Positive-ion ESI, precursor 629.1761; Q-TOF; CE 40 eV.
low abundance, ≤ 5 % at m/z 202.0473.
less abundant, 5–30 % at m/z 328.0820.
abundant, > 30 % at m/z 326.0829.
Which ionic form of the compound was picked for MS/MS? [2M+Na]+
What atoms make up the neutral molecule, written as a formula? C16H17NO3S
Assigned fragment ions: 326.0829 C16H17NNaO3S+, 202.0473 C9H9NNaO3+
Which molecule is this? N-[1-(5-methylthiophen-2-yl)ethyl]-2,3-dihydro-1,4-benzodioxine-6-carboxamide
Best-matching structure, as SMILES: C1COc2cc(C(=O)NC(C)c3ccc(C)s3)ccc2O1
